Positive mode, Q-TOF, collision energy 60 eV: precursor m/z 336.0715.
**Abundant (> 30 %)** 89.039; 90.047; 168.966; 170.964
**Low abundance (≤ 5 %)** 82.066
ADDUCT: [M+H]+
NEUTRAL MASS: 335.0633
FRAGMENTS: 168.966 C7H6Br+, 90.047 C7H6+, 89.039 C7H5+, 82.066 C5H8N+
FORMULA: C15H18BrN3O
SMILES: c1cccc(Br)c1CN1CCC(c2nc(C)no2)CC1
